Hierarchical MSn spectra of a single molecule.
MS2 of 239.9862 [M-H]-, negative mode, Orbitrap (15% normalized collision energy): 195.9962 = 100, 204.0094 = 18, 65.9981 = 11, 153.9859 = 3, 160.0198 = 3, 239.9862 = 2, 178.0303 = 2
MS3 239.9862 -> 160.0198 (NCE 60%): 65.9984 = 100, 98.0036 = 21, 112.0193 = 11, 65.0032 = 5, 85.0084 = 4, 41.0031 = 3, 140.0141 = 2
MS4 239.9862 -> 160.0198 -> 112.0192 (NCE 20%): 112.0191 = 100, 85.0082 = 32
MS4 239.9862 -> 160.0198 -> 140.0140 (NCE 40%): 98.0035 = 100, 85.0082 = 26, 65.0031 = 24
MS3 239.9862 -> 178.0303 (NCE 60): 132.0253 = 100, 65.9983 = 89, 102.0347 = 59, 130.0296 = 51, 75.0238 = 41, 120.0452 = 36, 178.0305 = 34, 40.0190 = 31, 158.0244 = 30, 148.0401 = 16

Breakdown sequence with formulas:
C10H4ClFNO3- -(CHClO2)-> C9H3FNO- -(CHFO)-> C8H2N-
C10H4ClFNO3- -(CHClO2)-> C9H3FNO- -(FH)-> C9H2NO-
FORMULA	C10H5ClFNO3
SMILES	o1ncc(C(=O)O)c1-c1ccc(F)cc1Cl
